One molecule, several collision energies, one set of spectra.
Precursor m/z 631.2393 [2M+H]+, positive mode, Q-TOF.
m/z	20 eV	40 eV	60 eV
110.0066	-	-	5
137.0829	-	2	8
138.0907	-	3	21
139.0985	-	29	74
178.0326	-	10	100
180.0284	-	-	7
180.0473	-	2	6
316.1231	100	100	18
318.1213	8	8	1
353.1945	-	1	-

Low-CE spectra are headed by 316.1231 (C15H18N5OS+); high-CE spectra are headed by 178.0326 (C9H8NOS+).
Question: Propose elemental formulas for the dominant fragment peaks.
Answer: 316.1231 C15H18N5OS+; 178.0326 C9H8NOS+; 139.0985 C6H11N4+
Question: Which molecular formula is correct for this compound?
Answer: C15H17N5OS
Question: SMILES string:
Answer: Cc1oc(-c2ccsc2)nc1CN1CCn2c(C)nnc2C1
Question: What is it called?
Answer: 5-methyl-4-({3-methyl-5H,6H,7H,8H-[1,2,4]triazolo[4,3-a]pyrazin-7-yl}methyl)-2-(thiophen-3-yl)-1,3-oxazole
